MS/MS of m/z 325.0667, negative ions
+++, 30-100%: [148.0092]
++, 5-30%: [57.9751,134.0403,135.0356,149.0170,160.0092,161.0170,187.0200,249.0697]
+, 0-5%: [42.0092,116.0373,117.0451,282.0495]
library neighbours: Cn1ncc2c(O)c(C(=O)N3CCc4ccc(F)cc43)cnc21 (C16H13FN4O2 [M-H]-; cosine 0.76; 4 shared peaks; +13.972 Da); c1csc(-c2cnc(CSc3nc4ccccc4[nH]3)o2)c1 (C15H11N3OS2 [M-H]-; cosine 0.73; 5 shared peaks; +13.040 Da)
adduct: [M-H]-
neutral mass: 326.0750
formula: C15H11FN6S
fragments: 161.0170 C8H5N2S-, 149.0170 C7H5N2S-, 117.0451 C7H5N2-
groups: thioether; benzene ring; imidazole; aryl fluoride
smiles: c1cc(F)ccc1-n1nnnc1CSc1nc2ccccc2[nH]1
instrument: Orbitrap ID-X
collision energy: 60% (normalized)
